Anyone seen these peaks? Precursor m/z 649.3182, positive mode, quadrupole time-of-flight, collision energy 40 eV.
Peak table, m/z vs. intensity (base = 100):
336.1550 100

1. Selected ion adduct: [2M+Na]+
2. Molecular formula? C15H19N7O
